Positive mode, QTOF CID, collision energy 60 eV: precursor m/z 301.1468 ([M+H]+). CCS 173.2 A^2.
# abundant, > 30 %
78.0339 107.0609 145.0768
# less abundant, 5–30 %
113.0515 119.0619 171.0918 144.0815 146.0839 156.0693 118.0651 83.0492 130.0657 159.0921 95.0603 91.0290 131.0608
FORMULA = C16H17FN4O
SMILES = CC1CN(c2ccccn2)CC1C(=O)Nc1ccncc1F
